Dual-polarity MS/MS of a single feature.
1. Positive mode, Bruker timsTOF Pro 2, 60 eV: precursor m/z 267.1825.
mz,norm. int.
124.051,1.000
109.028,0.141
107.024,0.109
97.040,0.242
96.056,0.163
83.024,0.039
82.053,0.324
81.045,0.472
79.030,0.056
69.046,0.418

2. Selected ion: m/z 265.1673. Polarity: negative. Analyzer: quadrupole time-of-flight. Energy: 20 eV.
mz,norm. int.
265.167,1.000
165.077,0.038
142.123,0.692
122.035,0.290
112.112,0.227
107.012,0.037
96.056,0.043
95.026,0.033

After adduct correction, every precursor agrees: 266.1752 from 267.1825 as [M+H]+; 266.1746 from 265.1673 as [M-H]-.
Question: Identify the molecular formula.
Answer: C13H22N4O2
Question: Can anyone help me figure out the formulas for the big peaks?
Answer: from the [M+H]+ precursor, 124.051 C5H6N3O+; 97.040 C4H5N2O+; 82.053 C4H6N2+; 81.045 C4H5N2+; 69.046 C3H5N2+
Question: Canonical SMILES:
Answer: CC(C)CC1COCCN1C(=O)Nc1cnn(C)c1
